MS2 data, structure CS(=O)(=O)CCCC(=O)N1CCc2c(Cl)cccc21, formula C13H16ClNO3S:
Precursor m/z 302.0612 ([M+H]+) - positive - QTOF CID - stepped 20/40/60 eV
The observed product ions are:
**>30%** 121.0321, 149.0270, 154.0421, 162.0107, 222.0684
**5-30%** 145.0526, 180.0214, 302.0616
Ion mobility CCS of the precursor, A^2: 165.3
